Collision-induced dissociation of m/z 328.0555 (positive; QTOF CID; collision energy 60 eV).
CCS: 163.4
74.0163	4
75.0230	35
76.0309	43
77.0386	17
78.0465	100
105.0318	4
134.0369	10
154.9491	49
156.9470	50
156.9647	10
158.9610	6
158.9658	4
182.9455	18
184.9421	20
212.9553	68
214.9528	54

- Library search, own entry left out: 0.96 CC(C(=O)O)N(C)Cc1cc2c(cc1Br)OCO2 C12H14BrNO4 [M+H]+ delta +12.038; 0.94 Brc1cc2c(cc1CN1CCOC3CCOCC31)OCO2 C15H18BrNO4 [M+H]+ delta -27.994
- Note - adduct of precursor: [M+H]+
- Neutral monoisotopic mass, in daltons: 327.0470
- Which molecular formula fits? C14H18BrNO3
- Any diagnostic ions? 77.0386 = phenyl
- Proposed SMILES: CC1CN(Cc2cc3c(cc2Br)OCO3)CC(C)O1
